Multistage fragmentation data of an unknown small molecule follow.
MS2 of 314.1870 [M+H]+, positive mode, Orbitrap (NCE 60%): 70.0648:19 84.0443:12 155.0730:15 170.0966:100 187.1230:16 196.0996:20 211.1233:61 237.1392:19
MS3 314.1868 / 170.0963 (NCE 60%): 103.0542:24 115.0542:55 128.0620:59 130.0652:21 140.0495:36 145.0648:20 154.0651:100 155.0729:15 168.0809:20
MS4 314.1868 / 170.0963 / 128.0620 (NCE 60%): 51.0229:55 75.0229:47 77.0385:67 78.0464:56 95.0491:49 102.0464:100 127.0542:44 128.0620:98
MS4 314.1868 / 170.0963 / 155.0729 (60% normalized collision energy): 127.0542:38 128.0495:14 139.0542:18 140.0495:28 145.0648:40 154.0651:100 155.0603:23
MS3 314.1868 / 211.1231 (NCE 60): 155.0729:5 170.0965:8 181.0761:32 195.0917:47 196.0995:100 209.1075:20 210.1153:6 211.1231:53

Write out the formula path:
C18H24N3O2+, minus C6H12N2O2 gives C12H12N+, minus C2H4N gives C10H8+
C18H24N3O2+, minus C6H12N2O2 gives C12H12N+, minus CH3 gives C11H9N+
C18H24N3O2+, minus C4H9NO2 gives C14H15N2+
1. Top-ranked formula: C18H23N3O2
2. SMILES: Cc1cc(C)c2ccnc(N3CC(O)C(CC(N)=O)C3)c2c1C
